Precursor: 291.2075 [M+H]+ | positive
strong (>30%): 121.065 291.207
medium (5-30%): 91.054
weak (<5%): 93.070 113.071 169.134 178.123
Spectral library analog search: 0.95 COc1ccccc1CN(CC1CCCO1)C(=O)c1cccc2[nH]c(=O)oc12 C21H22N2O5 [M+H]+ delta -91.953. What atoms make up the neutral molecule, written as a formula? C17H26N2O2. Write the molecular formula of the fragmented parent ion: C17H27N2O2+. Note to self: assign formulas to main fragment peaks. 178.123 C11H16NO+, 169.134 C9H17N2O+, 121.065 C8H9O+, 91.054 C7H7+. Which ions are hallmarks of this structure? 91.054 = benzyl/tropylium. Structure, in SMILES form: COc1ccccc1CN(C)C1CCN(C(C)(C)C)C1=O. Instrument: Bruker timsTOF Pro 2. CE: 20 eV. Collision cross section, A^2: 169.6.
